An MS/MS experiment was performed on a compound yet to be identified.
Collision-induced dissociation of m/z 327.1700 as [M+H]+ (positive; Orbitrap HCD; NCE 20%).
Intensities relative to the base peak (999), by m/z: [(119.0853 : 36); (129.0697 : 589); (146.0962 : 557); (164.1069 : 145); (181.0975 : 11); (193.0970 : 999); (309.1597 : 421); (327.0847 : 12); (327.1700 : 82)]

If [M+H]+ is correct, the neutral compound is 327.1700 - 1.0073 = 326.1627 Da.
Note: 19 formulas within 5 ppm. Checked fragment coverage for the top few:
C9H20F2N8O3 +0.2 ppm, 98%
C19H22N2O3 -1.0 ppm, 100%
C14H23ClN6O +1.6 ppm, 85%
C13H23N6O2P +2.2 ppm, 85%
C12H19FN8O2 +3.8 ppm, 84%
Since C19H22N2O3 explains more fragment intensity than any rival, it was chosen (-1.0 ppm, RDBE 10).
Working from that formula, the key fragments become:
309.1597 C19H21N2O2+, loss of water (H2O)
193.0970 C10H13N2O2+, loss of C9H10O
164.1069 C10H14NO+, loss of C9H9NO2
146.0962 C10H12N+, loss of C9H11NO3
129.0697 C10H9+, loss of C9H14N2O3
119.0853 C9H11+, loss of C10H12N2O3
Taken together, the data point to CCOc1ccc(NC(=O)NCC2(O)Cc3ccccc3C2)cc1 (C19H22N2O3).
